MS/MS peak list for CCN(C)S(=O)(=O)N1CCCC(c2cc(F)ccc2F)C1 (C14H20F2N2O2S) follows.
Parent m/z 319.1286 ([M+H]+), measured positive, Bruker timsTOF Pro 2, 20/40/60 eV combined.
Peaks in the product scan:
high (30-100%): m/z 127.036, 167.067, 196.094, 319.129
mid (5-30%): m/z 93.996, 122.027, 147.060, 151.054, 153.050, 255.166
low (0-5%): m/z 152.045, 198.108
